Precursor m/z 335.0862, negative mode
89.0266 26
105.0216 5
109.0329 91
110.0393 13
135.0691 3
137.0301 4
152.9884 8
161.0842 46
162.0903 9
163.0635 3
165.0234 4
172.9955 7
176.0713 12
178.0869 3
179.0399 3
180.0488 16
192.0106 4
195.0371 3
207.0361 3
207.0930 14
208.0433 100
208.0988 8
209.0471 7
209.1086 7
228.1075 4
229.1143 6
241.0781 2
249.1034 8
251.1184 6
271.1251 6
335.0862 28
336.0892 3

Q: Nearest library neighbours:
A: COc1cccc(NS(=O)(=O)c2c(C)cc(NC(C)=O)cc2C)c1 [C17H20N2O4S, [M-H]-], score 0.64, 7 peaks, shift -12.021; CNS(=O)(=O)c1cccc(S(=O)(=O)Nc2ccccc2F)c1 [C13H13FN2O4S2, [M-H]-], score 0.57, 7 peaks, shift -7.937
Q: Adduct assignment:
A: [M-H]-
Q: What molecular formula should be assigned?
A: C16H17FN2O3S
Q: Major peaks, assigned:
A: 208.0433 C10H10NO2S-; 180.0488 C9H10NOS-; 172.9955 C6H4FNO2S-; 161.0842 C10H11NO-; 152.9884 C6H3NO2S-
Q: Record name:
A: N-{4-[(2-fluorophenyl)sulfamoyl]-3,5-dimethylphenyl}acetamide
Q: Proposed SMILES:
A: O=S(=O)(Nc1ccccc1F)c1c(C)cc(NC(C)=O)cc1C
Q: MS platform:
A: Bruker timsTOF Pro 2
Q: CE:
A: 40 eV
Q: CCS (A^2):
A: 174.2
